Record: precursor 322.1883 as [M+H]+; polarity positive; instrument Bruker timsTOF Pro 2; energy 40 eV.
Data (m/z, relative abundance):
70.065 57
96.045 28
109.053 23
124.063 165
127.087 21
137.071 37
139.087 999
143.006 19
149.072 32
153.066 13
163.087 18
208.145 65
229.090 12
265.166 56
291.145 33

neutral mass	321.1801
precursor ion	C15H24N5O3+
diagnostic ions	70.065 = pyrrolinium (proline/pyrrolidine immonium)
formula	C15H23N5O3
rdbe	7
smiles	CNC(=O)NCC(=O)N1CCC(Oc2cccnc2N(C)C)C1
